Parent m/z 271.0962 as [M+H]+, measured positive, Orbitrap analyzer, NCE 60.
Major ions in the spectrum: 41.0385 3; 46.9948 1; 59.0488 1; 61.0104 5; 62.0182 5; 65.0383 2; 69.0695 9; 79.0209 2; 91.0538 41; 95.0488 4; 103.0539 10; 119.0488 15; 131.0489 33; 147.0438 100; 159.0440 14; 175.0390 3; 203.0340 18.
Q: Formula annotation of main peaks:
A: 203.0340 C11H7O4+, 159.0440 C10H7O2+, 69.0695 C5H9+
Q: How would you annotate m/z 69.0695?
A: C5H9+
Q: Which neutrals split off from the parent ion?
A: C5H8 (isoprene (C5H8)) to 203.0340
Q: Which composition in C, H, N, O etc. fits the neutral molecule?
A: C16H14O4
Q: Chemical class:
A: Phenylpropanoids and polyketides > Coumarins and derivatives > Furanocoumarins
Q: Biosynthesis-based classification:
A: Shikimates and Phenylpropanoids / Coumarins / Furocoumarins
Q: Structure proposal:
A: o1ccc2c(OCC=C(C)C)c3ccc(=O)oc3cc12
Q: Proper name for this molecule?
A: Isoimperatorin
